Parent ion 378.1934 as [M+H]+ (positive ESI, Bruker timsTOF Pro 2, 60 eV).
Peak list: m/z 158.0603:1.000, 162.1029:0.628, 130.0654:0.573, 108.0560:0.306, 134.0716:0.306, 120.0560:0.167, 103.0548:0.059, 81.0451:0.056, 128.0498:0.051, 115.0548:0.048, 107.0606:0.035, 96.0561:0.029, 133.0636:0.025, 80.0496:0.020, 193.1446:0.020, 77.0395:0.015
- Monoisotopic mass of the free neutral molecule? 377.1852
- Elemental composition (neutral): C21H23N5O2
- Sum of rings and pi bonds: 13
- Write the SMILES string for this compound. CN(C(=O)Cc1cc2ccccc2[nH]c1=O)C1CCCN(c2cccnn2)C1
